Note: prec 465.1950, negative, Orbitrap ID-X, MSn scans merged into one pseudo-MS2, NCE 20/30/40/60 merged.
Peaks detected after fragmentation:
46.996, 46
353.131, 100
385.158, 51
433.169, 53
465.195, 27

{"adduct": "[M-H]-", "candidate_formulas": "C14H30ClF3N8O4 (-1.7 ppm), C15H34N2O14 (+2.7 ppm), C15H34ClF2N6O4P (-2.8 ppm), C21H31F4N2O3P (+3.1 ppm), C25H30N4O3S (-3.4 ppm); 112 CHNOPSFCl formulas within 5 ppm", "formula": "C25H30N4O3S", "class": "Organic acids and derivatives > Carboxylic acids and derivatives > Amino acids, peptides, and analogues", "smiles": "COC(=O)C(CCSC)NC(=O)c1ccc(CNCc2cnc[nH]2)cc1-c1ccccc1C"}
